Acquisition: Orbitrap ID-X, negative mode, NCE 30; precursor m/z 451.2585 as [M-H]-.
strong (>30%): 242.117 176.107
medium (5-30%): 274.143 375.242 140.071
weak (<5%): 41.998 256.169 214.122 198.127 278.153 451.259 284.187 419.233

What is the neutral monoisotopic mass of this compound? 452.2675
Formulas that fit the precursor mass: C21H45N2O2PS2 (-0.5 ppm), C23H46ClO2PS (+2.9 ppm), C27H36N2O4 (-3.8 ppm), C27H42ClFS (-4.9 ppm); 43 CHNOPSFCl formulas within 5 ppm
Formula: C27H36N2O4
In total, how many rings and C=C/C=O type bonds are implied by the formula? 11
Detected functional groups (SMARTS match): ester; amide; methoxy; benzene ring
Which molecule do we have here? methyl N-((4-tert-butylphenyl)carbonyl)phenylalanylleucinate
Propose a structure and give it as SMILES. COC(=O)C(CC(C)C)NC(=O)C(Cc1ccccc1)NC(=O)c1ccc(C(C)(C)C)cc1
